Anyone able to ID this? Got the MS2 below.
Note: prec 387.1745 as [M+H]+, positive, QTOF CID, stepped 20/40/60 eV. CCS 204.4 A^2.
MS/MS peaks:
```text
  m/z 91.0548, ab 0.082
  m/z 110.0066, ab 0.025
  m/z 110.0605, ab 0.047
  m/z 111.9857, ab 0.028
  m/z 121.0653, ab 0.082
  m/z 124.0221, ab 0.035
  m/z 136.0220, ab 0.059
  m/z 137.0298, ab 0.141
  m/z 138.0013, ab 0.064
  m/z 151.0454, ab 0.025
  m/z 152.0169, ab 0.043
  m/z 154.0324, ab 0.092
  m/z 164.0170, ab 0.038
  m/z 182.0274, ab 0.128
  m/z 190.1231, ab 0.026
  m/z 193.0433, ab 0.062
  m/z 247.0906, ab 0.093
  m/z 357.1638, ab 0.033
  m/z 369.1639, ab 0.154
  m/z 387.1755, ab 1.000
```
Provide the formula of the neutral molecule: C21H26N2O3S. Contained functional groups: amide; methoxy; benzene ring; piperidine; thiazole. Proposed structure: COc1ccccc1CC1CCN(C(=O)c2cnc(C3CCCO3)s2)CC1. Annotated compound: 4-[(2-methoxyphenyl)methyl]-1-[2-(oxolan-2-yl)-1,3-thiazole-5-carbonyl]piperidine.
